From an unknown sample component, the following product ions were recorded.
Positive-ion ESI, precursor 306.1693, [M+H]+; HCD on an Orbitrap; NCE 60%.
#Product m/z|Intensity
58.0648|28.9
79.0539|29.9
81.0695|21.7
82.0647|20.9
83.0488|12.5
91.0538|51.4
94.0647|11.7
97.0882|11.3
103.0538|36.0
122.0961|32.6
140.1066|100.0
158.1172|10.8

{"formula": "C17H23NO4", "np_class": "Alkaloids; Ornithine alkaloids; Tropane alkaloids", "smiles": "CN1C2CC(OC(=O)C(CO)c3ccccc3)CC1C(O)C2", "name": "anisodamine", "reported_from": "Hyoscyamus albus, Anisodus tanguticus and others"}
